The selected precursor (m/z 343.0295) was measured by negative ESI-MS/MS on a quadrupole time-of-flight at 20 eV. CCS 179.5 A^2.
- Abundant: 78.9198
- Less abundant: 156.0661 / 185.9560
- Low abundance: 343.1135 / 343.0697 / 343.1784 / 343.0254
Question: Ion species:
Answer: [M-H]-
Question: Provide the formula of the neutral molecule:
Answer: C13H17BrN2O4
Question: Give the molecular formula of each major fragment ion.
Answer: 185.9560 C6H5BrNO-, 156.0661 C7H10NO3-, 78.9198 Br-
Question: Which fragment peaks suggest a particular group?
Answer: 78.9198 = bromide
Question: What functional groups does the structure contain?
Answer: amide, alcohol, pyridine, aryl bromide
Question: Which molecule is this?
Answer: 2-(5-bromo-2-oxo-1,2-dihydropyridin-1-yl)-N-[(3-hydroxy-2-methyloxolan-3-yl)methyl]acetamide
Question: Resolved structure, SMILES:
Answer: CC1OCCC1(O)CNC(=O)Cn1cc(Br)ccc1=O
